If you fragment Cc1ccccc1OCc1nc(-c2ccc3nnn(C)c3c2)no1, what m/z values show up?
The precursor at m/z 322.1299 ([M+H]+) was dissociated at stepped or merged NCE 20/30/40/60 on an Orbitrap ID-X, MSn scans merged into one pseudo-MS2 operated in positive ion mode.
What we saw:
51.0229:35 75.0228:37[C6H3+] 77.0385:51[C6H5+] 90.0337:30 95.0490:36[C6H7O+] 102.0337:39 103.0415:36 104.0493:122 116.0367:88[C7H4N2+] 130.0398:58[C7H4N3+] 131.0602:63[C8H7N2+] 159.0664:999 175.0614:107 215.0803:770 322.1299:236[C17H16N5O2+]
